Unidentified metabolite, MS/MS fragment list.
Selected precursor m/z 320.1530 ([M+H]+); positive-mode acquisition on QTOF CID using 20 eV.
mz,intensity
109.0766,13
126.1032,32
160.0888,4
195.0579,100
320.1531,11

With [M+H]+ as the ion type, we get M = 320.1530 - 1.0073 = 319.1457.
Taking C17H22ClN3O from the 33 candidates at 10 ppm (+1.8 ppm error, RDBE 8).
The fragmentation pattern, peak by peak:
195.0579 C11H12ClO+, loss of C6H11N3
126.1032 C6H12N3+, loss of C11H11ClO
109.0766 C6H9N2+, loss of C11H14ClNO
Interpreted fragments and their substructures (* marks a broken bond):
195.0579 *C1CCCc2c(OC)ccc(Cl)c21
126.1032 *NCc1cc(C)nn1C
109.0766 *Cc1cc(C)nn1C
The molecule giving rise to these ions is c1cc(Cl)c2c(c1OC)CCCC2NCc1cc(C)nn1C (C17H22ClN3O).
